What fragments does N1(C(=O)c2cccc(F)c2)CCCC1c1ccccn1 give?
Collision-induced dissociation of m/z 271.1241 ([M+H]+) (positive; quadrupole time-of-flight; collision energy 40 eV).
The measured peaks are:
30-100%:
95.0298 [C6H4F+],117.0578 [C8H7N+],123.0247 [C7H4FO+],132.0813 [C9H10N+]
5-30%:
130.0656 [C9H8N+]
0-5%:
75.0237,120.0814,147.0925
